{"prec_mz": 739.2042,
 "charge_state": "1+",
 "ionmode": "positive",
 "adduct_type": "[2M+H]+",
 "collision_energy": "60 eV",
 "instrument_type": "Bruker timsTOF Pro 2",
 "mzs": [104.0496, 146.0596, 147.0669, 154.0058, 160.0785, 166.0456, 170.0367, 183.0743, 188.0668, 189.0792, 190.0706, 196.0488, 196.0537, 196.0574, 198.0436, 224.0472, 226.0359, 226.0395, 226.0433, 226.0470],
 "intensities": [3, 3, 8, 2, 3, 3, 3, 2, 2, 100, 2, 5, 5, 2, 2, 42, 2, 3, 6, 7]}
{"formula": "C18H16ClN5O2", "precursor_ion": "C36H33Cl2N10O4+", "fragments": "224.0472 C11H11ClNO2+, 147.0669 C7H7N4+, 104.0496 C7H6N+", "smiles": "CC(C(=O)N1CCOc2c(Cl)cccc21)n1nnc(-c2ccccc2)n1", "name": "1-(8-chloro-3,4-dihydro-2H-1,4-benzoxazin-4-yl)-2-(5-phenyl-2H-1,2,3,4-tetrazol-2-yl)propan-1-one"}
